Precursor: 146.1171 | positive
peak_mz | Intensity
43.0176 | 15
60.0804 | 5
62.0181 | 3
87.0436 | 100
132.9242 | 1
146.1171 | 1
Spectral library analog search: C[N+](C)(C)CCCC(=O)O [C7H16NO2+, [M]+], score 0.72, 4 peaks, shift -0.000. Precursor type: [M]+. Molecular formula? C7H16NO2+. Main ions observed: 87.0436 C4H7O2+; 60.0804 C3H10N+; 43.0176 C2H3O+. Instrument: Orbitrap ID-X. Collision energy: NCE 30.
